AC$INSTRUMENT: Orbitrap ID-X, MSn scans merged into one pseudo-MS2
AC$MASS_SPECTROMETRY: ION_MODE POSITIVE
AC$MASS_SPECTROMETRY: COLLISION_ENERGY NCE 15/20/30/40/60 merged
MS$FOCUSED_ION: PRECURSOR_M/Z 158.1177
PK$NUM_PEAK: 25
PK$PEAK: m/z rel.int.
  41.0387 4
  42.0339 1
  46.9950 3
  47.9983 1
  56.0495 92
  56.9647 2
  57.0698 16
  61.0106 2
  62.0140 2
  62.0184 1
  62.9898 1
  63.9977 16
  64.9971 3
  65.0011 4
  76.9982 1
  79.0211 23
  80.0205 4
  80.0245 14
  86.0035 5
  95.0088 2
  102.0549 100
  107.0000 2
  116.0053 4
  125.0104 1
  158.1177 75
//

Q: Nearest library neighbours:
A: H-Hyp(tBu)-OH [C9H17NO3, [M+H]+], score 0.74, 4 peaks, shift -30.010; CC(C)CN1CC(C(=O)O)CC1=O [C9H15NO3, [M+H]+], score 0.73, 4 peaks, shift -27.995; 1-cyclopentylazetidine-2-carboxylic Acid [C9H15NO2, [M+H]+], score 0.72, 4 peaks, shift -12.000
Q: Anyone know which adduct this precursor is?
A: [M+H]+
Q: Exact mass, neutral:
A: 157.1103
Q: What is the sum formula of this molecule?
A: C8H15NO2
Q: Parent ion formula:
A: C8H16NO2+
Q: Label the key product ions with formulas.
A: 102.0549 C4H8NO2+; 57.0698 C4H9+; 56.0495 C3H6N+; 41.0387 C3H5+
Q: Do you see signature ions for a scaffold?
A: 57.0698 = butyl cation
Q: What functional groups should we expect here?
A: carboxylic acid, tertiary amine
Q: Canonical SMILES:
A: CC(C)(C)N1CCC1C(=O)O
